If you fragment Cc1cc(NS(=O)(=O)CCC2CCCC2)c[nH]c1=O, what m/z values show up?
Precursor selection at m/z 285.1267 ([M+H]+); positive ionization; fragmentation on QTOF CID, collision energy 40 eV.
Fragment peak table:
124.064 999
97.053 489
96.045 173
107.061 118
80.050 24
78.035 22
Collision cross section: 176.4
